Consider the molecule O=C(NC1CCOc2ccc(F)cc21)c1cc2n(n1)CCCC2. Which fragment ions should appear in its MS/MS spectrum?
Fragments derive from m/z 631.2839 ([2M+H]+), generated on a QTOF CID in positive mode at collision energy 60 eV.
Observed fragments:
m/z: 103.0560; rel: 2,
m/z: 149.0719; rel: 100,
m/z: 151.0557; rel: 50,
m/z: 166.0983; rel: 21
Collision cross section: 236.2
